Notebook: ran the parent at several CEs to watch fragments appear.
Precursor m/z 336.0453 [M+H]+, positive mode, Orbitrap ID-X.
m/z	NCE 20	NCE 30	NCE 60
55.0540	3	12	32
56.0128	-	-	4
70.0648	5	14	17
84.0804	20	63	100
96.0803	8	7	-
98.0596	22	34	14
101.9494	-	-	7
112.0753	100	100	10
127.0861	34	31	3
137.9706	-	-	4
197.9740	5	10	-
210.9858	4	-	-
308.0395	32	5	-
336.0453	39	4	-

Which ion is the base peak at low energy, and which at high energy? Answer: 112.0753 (C6H10NO+) and 84.0804 (C5H10N+), respectively.
{"fragments": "112.0753 C6H10NO+; 98.0596 C5H8NO+; 84.0804 C5H10N+; 70.0648 C4H8N+; 55.0540 C4H7+", "formula": "C13H14BrN5O", "name": "5-(4-bromophenyl)-2-[2-oxo-2-(1-pyrrolidinyl)ethyl]-2H-tetraazole", "smiles": "O=C(Cn1nnc(-c2ccc(Br)cc2)n1)N1CCCC1"}
